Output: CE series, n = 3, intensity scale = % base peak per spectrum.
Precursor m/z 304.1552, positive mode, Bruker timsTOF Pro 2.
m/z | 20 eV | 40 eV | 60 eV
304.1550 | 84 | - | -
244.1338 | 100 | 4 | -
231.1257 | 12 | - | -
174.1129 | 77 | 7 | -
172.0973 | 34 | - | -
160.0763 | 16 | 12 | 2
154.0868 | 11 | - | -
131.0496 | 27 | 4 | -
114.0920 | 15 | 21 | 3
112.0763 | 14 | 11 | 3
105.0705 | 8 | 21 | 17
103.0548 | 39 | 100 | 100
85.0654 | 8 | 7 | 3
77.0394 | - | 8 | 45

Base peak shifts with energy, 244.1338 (C15H18NO2+) first, then 103.0548 (C8H7+) at the top of the ramp.
{"adduct": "[M+H]+", "fragments": "244.1338 C15H18NO2+, 231.1257 C14H17NO2+, 174.1129 C8H16NO3+, 172.0973 C8H14NO3+, 160.0763 C10H10NO+, 154.0868 C8H12NO2+, 131.0496 C9H7O+, 114.0920 C6H12NO+", "formula": "C17H21NO4", "smiles": "O=C(O)CCN(CC1CCCO1)C(=O)C1Cc2ccccc21"}
